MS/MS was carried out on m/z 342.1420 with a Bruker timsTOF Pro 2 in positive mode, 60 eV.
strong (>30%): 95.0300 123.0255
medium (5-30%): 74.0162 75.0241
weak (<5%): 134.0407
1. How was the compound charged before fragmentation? [M+H]+
2. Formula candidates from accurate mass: C19H17F2N3O (+2.2 ppm), C18H22ClF2NO (-3.2 ppm), C22H16FN3 (+5.6 ppm), C13H20ClN7O2 (-5.8 ppm), C9H21FN7O4P (-8.6 ppm); 55 CHNOPSFCl formulas within 10 ppm
3. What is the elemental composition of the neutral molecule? C19H17F2N3O
4. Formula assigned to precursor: C19H18F2N3O+
5. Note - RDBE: 12
6. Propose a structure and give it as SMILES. N#Cc1ccc(F)cc1CN1CCN(C(=O)c2ccccc2F)CC1
